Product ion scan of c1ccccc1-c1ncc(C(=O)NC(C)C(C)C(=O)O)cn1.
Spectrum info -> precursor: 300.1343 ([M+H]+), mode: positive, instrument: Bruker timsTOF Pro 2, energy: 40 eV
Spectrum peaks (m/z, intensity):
96.045:36[C5H6NO+] 104.050:32 123.056:74 156.069:53[C10H8N2+] 157.077:37[C10H9N2+] 183.056:100[C11H7N2O+] 200.083:54[C11H10N3O+] 226.099:95[C13H12N3O+]
Ion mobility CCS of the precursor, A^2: 176.0
